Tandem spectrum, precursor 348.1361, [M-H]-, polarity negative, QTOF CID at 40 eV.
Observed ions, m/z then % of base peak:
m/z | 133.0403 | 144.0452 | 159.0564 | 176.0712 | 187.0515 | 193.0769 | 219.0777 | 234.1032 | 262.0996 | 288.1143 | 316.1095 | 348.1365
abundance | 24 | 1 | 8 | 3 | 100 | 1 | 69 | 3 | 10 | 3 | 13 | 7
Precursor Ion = C20H18N3O3-
Fragments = 316.1095 C19H14N3O2-; 262.0996 C16H12N3O-; 234.1032 C15H12N3-; 219.0777 C11H11N2O3-; 187.0515 C10H7N2O2-; 159.0564 C9H7N2O-; 133.0403 C7H5N2O-
Formula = C20H19N3O3
Rdbe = 13
Groups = amide; methoxy; benzene ring; pyridine
Smiles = COC(C)C(=O)Nc1cccc(NC(=O)c2ccc3ccccc3n2)c1
